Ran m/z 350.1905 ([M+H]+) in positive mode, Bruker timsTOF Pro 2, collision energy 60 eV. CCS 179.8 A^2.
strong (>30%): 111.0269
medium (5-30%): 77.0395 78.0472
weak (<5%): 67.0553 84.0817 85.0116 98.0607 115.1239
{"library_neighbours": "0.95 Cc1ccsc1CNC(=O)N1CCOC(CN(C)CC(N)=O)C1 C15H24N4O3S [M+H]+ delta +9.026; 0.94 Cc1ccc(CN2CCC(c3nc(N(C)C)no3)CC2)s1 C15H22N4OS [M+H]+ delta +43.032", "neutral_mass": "349.1824", "candidate_formulas": "C18H27N3O2S (+2.4 ppm), C17H32ClNO2S (-2.9 ppm), C11H27F3N5O2P (-6.4 ppm), C15H23N7O3 (-8.6 ppm); 38 CHNOPSFCl formulas within 10 ppm", "formula": "C18H27N3O2S", "rdbe": "7", "smiles": "Cc1ccc(CN2CCC(CN(C)C(=O)C3CCCC(=O)N3)C2)s1"}
